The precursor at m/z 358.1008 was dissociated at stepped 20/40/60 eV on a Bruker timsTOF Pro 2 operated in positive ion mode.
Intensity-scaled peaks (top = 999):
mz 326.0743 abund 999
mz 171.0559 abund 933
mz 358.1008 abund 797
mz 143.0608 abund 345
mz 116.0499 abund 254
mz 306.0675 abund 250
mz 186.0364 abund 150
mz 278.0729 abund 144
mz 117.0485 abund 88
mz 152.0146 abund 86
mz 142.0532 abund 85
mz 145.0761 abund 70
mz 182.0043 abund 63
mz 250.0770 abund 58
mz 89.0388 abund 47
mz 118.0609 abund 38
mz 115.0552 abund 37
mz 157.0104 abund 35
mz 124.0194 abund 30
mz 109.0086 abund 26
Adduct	[M+H]+
Neutral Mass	357.0925
Precursor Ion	C18H14F2N3O3+
Fragments	326.0743 C17H10F2N3O2+, 306.0675 C17H9FN3O2+, 278.0729 C16H9FN3O+, 186.0364 C8H6F2NO2+, 143.0608 C9H7N2+
Neutral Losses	CH4O (methanol) to 326.0743
Formula	C18H13F2N3O3
Rdbe	13
Groups	ester, amide, methoxy, benzene ring, pyrazole, aryl fluoride
Smiles	COC(=O)c1cc(NC(=O)c2ccc(-n3cccn3)cc2)c(F)cc1F
